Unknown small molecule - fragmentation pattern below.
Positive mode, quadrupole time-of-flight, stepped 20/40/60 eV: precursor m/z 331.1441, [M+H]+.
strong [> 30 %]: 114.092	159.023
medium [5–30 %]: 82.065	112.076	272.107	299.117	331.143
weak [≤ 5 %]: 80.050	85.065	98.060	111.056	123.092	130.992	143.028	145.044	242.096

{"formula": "C13H22N4O4S", "smiles": "CCn1cc(S(=O)(=O)N2CCCC2(COC)C(=O)NC)cn1"}
